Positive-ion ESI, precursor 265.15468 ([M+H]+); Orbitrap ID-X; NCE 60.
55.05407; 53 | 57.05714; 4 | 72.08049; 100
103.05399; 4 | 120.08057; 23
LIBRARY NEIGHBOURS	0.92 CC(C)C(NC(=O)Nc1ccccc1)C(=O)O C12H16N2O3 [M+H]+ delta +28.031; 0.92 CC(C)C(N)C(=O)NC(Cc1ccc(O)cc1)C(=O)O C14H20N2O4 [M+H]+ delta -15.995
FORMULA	C14H20N2O3
FRAGMENTS	120.08057 C8H10N+, 72.08049 C4H10N+, 55.05407 C4H7+
CLASS	Amino acids, peptides, and analogues
SMILES	CC(C)C(N)C(=O)NC(Cc1ccccc1)C(=O)O
NAME	H-val-phe-oh
